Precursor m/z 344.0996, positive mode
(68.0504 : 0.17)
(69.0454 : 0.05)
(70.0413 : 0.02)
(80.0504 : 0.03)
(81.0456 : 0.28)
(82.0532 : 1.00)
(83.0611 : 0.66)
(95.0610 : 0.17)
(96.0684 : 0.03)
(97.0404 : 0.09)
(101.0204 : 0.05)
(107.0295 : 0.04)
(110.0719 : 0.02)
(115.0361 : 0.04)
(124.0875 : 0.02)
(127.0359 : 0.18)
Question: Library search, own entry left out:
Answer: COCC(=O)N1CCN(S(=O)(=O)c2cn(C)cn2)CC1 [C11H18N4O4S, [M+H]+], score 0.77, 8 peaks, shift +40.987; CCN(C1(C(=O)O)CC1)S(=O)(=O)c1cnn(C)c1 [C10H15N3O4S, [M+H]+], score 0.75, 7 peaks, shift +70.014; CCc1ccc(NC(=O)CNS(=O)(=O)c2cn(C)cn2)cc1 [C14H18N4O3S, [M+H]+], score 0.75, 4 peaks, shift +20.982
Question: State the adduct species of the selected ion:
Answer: [M+H]+
Question: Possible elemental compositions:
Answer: C8H18F5N5S2 (-0.2 ppm), C13H15F2N5O2S (+2.5 ppm), C12H23ClNO6P (-8.2 ppm); 82 CHNOPSFCl formulas within 10 ppm
Question: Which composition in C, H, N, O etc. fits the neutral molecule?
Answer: C13H15F2N5O2S
Question: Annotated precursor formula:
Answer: C13H16F2N5O2S+
Question: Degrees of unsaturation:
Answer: 8
Question: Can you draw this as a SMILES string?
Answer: Cc1cc(F)c(S(=O)(=O)NC2CNCC2n2ccnn2)cc1F
Question: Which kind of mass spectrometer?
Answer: Bruker timsTOF Pro 2
Question: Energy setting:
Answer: 60 eV
Question: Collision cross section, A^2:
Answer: 174.9
